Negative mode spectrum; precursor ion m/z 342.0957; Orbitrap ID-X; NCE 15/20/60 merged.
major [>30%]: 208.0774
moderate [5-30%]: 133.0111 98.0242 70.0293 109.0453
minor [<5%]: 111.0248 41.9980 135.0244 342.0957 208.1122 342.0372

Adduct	[M-H]-
Neutral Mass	343.1042
Fragments	133.0111 C8H5S-; 109.0453 C7H6F-; 98.0242 C4H4NO2-; 70.0293 C3H4NO-
Diagnostic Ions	41.9980 = cyanate
Formula	C19H18FNO2S
Smiles	CC(O)(CNC(=O)Cc1ccc(F)cc1)c1cc2ccccc2s1
Name	N-[2-(1-benzothiophen-2-yl)-2-hydroxypropyl]-2-(4-fluorophenyl)acetamide
